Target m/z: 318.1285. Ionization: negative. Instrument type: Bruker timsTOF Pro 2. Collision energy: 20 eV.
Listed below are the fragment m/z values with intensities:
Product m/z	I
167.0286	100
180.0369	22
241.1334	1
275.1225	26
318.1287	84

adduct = [M-H]-
formula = C16H21N3O2S
fragments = 275.1225 C15H19N2OS-; 180.0369 C8H8N2OS-; 167.0286 C7H7N2OS-
groups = lactam, thioether, pyrimidine
smiles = O=C1NC2CCCCC2CC1Sc1nc(O)cc(C2CC2)n1
name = 3-[(4-cyclopropyl-6-hydroxypyrimidin-2-yl)sulfanyl]-decahydroquinolin-2-one
